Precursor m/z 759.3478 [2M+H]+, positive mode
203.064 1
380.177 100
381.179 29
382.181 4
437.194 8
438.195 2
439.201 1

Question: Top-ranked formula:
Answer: C22H22FN3O2
Question: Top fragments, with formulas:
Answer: 380.177 C22H23FN3O2+
Question: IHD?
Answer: 13
Question: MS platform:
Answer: Bruker timsTOF Pro 2
Question: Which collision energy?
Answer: 20 eV
Question: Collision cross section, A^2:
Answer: 280.9
